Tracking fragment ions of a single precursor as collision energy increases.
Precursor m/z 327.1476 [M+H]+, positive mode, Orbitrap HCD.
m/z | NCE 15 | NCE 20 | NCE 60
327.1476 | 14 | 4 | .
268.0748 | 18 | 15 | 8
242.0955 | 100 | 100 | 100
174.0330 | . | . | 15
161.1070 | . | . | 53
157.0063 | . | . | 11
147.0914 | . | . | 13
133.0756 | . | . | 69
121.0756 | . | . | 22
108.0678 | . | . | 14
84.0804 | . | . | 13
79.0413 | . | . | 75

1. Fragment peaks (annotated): 268.0748 C11H14N3O3S+, 242.0955 C10H16N3O2S+, 174.0330 C5H8N3O2S+, 161.1070 C10H13N2+, 157.0063 C5H5N2O2S+, 147.0914 C9H11N2+, 133.0756 C8H9N2+, 121.0756 C7H9N2+
2. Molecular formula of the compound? C14H22N4O3S
3. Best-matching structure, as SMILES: CC(C)NC(=O)NS(=O)(=O)c1cnccc1N1CCCCC1
